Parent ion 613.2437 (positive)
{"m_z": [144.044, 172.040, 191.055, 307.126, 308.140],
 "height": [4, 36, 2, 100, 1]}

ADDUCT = [2M+H]+
FORMULA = C16H16F2N2O2
PRECURSOR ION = C32H33F4N4O4+
FRAGMENTS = 307.126 C16H17F2N2O2+; 172.040 C10H6NO2+; 144.044 C9H6NO+
SMILES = CC1CCC(F)(F)CN1C(=O)c1cc2ccccc2c(=O)[nH]1
NAME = 3-(5,5-difluoro-2-methylpiperidine-1-carbonyl)-1,2-dihydroisoquinolin-1-one
INSTRUMENT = Bruker timsTOF Pro 2
COLLISION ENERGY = 40 eV
CCS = 243.4
